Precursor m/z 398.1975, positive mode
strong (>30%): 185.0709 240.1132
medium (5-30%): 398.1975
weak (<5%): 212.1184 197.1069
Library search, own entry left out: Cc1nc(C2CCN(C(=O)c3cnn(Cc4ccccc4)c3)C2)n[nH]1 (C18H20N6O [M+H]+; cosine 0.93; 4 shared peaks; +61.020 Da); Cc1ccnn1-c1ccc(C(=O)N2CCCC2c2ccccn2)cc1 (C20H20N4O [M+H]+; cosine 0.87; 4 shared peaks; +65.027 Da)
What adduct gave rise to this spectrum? [M+H]+
Mass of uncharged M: 397.1903
Top-ranked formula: C24H23N5O
What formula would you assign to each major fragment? 240.1132 C14H14N3O+; 185.0709 C11H9N2O+
Groups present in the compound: amide, benzene ring, pyridine, piperidine, pyrazole
Report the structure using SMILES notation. Cc1c(C(=O)N2CCC(c3ccc4cccnc4n3)CC2)cnn1-c1ccccc1
Instrument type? Orbitrap ID-X
Energy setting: NCE 30
